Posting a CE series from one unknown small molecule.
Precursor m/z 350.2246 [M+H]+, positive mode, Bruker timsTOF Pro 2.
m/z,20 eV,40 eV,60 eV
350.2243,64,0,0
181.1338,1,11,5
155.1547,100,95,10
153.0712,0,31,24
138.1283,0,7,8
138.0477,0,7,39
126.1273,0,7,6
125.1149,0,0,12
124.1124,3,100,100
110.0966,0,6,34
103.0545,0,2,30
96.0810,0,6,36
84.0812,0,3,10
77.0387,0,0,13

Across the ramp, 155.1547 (C9H19N2+) is the base peak at the low end and 124.1124 (C8H14N+) at the high end.
formula: C19H28FN3O2
smiles: COc1ccc(F)cc1C(C)NC(=O)N1CCCC1C1CCCN1C
